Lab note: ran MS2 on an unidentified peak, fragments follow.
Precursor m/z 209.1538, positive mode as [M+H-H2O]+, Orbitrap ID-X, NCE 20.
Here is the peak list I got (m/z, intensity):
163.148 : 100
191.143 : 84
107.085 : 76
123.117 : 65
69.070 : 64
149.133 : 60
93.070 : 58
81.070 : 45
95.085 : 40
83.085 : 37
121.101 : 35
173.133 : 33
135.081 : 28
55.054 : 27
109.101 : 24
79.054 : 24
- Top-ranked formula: C13H22O3
- Which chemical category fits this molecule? Organoheterocyclic compounds > Dihydrofurans > Furanones
- Assigned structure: CCC(C)(O)CCCCCC1C=CC(=O)O1
- Known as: (2S)-2-(6-hydroxy-6-methyloctyl)-2H-furan-5-one
- Reported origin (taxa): Streptomyces koyangensis, Streptomyces albidoflavus
